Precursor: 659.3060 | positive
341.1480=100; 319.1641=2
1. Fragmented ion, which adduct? [2M+Na]+
2. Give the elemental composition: C17H22N2O4
3. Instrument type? Bruker timsTOF Pro 2
4. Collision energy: 20/40/60 eV combined
5. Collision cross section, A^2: 240.5
